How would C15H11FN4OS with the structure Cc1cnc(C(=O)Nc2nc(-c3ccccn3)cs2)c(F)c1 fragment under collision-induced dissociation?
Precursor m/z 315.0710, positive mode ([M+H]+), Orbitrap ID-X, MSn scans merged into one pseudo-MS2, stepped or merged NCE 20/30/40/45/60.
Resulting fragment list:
59.0291 (2.1)
63.0228 (2.3)
65.0385 (3.5)
69.0085 (2.4)
78.0338 (3.1)
83.0290 (7.4)
92.0494 (3.8)
96.0443 (10.4)
109.0106 (4.6)
110.0400 (4.1)
110.0600 (11.4)
112.0556 (28.3)
114.0348 (3.4)
128.0505 (41.3)
136.0215 (31.3)
156.0454 (17.5)
160.0506 (3.8)
176.0278 (2.9)
204.0227 (91.4)
315.0714 (100.0)
